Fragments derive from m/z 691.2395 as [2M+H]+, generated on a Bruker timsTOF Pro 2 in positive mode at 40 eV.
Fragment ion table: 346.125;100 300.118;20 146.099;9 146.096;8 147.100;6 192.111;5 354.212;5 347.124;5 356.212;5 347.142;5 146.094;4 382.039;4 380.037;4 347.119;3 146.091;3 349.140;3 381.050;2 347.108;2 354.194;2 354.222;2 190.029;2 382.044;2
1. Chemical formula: C19H17F2NO3
2. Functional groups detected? carboxylic acid; amide; benzene ring; pyrrolidine; aryl fluoride
3. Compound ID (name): 1-[2-(2,5-difluorophenyl)acetyl]-3-phenylpyrrolidine-3-carboxylic acid
4. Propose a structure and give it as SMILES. O=C(Cc1cc(F)ccc1F)N1CCC(C(=O)O)(c2ccccc2)C1
